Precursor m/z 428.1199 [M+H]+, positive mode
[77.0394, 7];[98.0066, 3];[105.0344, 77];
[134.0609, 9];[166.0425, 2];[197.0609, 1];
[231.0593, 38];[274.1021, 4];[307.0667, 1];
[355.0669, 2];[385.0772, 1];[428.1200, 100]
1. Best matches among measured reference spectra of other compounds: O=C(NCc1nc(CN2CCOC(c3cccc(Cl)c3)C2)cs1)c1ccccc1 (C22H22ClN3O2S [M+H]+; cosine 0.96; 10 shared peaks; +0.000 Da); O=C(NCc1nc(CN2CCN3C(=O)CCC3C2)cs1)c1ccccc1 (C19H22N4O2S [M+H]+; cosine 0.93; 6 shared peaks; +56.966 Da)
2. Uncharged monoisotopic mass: 427.1121
3. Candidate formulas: C11H19ClFN9O6 (-1.1 ppm), C22H22ClN3O2S (+1.2 ppm), C12H20ClF2N9O2S (+2.1 ppm), C12H29Cl2FN5O2PS (-3.4 ppm), C14H21ClF3N7OS (-10.0 ppm); 226 CHNOPSFCl formulas within 10 ppm
4. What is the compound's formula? C22H22ClN3O2S
5. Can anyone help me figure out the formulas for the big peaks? 231.0593 C12H11N2OS+, 134.0609 C8H8NO+, 105.0344 C7H5O+, 98.0066 C4H4NS+, 77.0394 C6H5+
6. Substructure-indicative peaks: 105.0344 = benzoyl; 77.0394 = phenyl
7. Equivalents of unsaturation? 13
8. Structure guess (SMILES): O=C(NCc1nc(CN2CCOC(c3ccccc3Cl)C2)cs1)c1ccccc1
9. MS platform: Bruker timsTOF Pro 2
10. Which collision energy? 20/40/60 eV combined
11. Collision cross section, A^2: 195.3
